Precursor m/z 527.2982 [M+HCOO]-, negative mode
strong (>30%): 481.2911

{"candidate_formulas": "C26H38N6O3 (-1.1 ppm), C21H38F4N6O2 (+1.6 ppm), C19H43N6O6P (+3.8 ppm); 51 CHNOPSFCl formulas within 5 ppm", "formula": "C26H38N6O3", "fragments": "481.2911 C26H37N6O3-", "rdbe": "11", "class": "Carboxylic acids and derivatives / Amino acids, peptides, and analogues", "groups": "amide; guanidine; benzene ring", "smiles": "NC(=O)C(Cc1ccccc1)NC(=O)C(CCCN=C(N)N)NC(=O)C12CC3CC(CC(C3)C1)C2", "instrument": "Orbitrap ID-X", "collision_energy": "15% (normalized)"}
